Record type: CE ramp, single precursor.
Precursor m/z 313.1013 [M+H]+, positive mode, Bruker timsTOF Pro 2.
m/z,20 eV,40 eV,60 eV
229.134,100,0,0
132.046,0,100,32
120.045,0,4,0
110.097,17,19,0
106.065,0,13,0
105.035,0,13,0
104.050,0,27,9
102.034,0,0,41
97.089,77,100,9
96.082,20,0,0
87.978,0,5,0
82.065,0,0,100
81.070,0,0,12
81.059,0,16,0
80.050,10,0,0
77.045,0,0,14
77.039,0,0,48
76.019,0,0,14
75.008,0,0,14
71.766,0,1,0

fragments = 106.065 C7H8N+, 104.050 C7H6N+, 102.034 C7H4N+, 97.089 C6H11N+, 96.082 C6H10N+, 82.065 C5H8N+, 81.070 C6H9+, 81.059 C5H7N+
formula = C14H17FN2O3S
smiles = CC1(F)CCCN(S(=O)(=O)Cc2noc3ccccc23)C1
